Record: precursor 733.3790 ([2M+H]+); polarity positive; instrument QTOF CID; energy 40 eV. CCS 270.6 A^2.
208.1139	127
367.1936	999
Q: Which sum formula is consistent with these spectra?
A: C21H23FN4O
